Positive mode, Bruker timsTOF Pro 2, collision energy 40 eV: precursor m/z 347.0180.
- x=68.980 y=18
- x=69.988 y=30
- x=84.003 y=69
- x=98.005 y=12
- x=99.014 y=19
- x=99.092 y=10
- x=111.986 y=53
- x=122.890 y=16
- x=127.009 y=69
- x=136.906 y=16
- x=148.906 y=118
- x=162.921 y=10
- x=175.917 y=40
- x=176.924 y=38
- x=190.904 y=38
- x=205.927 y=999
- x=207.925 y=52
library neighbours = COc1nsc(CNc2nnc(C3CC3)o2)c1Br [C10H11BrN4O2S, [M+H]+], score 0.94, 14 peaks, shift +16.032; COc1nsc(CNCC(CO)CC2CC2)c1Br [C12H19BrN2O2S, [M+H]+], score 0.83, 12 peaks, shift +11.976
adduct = [M+H]+
neutral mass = 346.0099
formula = C11H15BrN4O2S
fragments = 205.927 C5H5BrNOS+, 175.917 C4H3BrNS+, 111.986 C4H2NOS+
smiles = CCCCc1nnc(NCc2snc(OC)c2Br)o1
name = N-[(4-bromo-3-methoxy-1,2-thiazol-5-yl)methyl]-5-butyl-1,3,4-oxadiazol-2-amine
